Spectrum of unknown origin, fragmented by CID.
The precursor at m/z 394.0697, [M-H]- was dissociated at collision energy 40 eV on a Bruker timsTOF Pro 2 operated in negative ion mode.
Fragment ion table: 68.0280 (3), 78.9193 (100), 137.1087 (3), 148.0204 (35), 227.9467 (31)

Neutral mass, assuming [M-H]-: 394.0697 + 1.0073 = 395.0770 Da.
Elemental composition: C16H19BrFN5O, +3.2 ppm, RDBE 9.
The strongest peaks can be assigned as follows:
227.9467 C8H4BrFNO-, loss of C8H14N4
148.0204 C8H3FNO-, loss of C8H15BrN4
137.1087 C8H13N2-, loss of C8H5BrFN3O
78.9193 Br-, loss of C16H18FN5O; bromide
Candidate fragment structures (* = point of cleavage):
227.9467 *C(=O)NCc1cc(F)ccc1Br
148.0204 *C(=O)NCc1cc(F)ccc1*
Final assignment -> N-[(2-bromo-5-fluorophenyl)methyl]-3-[(1H-1,2,3-triazol-1-yl)methyl]piperidine-1-carboxamide, C16H19BrFN5O, O=C(NCc1cc(F)ccc1Br)N1CCCC(Cn2ccnn2)C1
Record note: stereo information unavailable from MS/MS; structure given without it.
